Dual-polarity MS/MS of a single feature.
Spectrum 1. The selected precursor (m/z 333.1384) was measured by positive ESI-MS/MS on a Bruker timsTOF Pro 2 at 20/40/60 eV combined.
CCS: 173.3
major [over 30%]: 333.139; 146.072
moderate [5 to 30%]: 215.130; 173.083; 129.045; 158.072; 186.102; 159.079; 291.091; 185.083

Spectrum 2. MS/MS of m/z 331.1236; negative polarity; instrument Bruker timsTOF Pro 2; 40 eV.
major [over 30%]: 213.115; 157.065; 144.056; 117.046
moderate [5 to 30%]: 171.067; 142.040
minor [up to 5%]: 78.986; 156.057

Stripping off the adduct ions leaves 332.1311 from 333.1384 as [M+H]+, 332.1309 from 331.1236 as [M-H]-.
Formula	C16H20N4O2S
Fragments	from the [M-H]- precursor, 213.115 C12H13N4-, 171.067 C9H7N4-, 144.056 C8H6N3-, 142.040 C8H4N3-, 78.986 CH3O2S-
Smiles	C=CCN(Cc1nc(N)c2ccccc2n1)C1CCS(=O)(=O)C1
